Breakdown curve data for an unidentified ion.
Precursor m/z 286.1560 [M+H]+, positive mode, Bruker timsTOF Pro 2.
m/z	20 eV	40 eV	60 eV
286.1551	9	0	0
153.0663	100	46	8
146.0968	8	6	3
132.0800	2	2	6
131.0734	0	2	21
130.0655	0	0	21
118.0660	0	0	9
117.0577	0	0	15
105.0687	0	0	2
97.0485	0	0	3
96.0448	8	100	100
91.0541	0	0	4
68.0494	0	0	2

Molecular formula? C16H19N3O2
2D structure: CC1CN(Cc2cn(C)c(=O)n(C)c2=O)c2ccccc21
